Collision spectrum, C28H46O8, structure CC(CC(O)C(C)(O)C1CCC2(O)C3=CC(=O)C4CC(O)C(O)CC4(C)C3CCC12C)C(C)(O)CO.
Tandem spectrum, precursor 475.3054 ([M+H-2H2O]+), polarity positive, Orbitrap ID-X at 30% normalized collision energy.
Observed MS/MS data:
<pre>
	'83.0855' '47'
	'127.0747' '51'
	'249.1494' '61'
	'301.1802' '100'
	'329.2124' '52'
</pre>
